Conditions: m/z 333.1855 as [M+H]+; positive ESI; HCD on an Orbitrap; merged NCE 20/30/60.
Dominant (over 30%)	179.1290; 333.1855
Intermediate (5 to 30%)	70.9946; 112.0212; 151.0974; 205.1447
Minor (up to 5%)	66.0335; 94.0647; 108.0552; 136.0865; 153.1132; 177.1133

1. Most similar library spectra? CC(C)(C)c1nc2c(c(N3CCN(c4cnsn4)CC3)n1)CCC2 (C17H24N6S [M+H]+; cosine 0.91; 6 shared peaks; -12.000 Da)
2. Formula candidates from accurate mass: C16H24N6S (-0.3 ppm), C15H26ClFN4O (+0.9 ppm), C17H30Cl2N2 (-1.1 ppm); 16 CHNOPSFCl formulas within 5 ppm
3. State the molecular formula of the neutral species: C16H24N6S
4. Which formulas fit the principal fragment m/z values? 205.1447 C11H17N4+, 179.1290 C9H15N4+, 153.1132 C7H13N4+, 151.0974 C7H11N4+, 112.0212 C5H6NS+
5. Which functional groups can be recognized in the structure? tertiary amine, piperazine, thiazole, pyrimidine
6. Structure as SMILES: CCNc1cc(C)nc(N2CCN(Cc3csc(C)n3)CC2)n1
7. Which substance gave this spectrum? N-ethyl-6-methyl-2-{4-[(2-methyl-1,3-thiazol-4-yl)methyl]piperazin-1-yl}pyrimidin-4-amine
